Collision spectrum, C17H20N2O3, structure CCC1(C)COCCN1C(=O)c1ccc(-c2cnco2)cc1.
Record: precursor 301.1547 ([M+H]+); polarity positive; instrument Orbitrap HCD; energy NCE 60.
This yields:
abundant, over 30%: [89.0383 [C7H5+] 172.0391 [C10H6NO2+]]
less abundant, 5 to 30%: [116.0492 [C8H6N+] 162.0548 [C9H8NO2+]]
low abundance, up to 5%: [69.0696 [C5H9+] 117.0332 [C8H5O+] 134.0598 [C8H8NO+] 135.0439 144.0442 [C9H6NO+] 171.0552 [C10H7N2O+] 215.0816 [C12H11N2O2+]]
